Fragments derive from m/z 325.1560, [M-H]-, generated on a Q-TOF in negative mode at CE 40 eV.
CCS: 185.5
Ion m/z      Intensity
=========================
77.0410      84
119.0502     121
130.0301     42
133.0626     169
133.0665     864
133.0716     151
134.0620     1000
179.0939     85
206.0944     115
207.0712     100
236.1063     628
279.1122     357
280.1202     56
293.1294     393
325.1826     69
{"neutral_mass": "326.1630", "precursor_ion": "C19H21N2O3-", "fragments": "236.1063 C16H14NO-; 134.0620 C8H8NO-; 133.0665 C9H9O-", "formula": "C19H22N2O3", "groups": "amide, methoxy, benzene ring", "smiles": "CNC(=O)c1cccc(C(=O)NC(C)(COC)c2ccccc2)c1", "name": "N1-(1-methoxy-2-phenylpropan-2-yl)-N3-methylbenzene-1,3-dicarboxamide"}
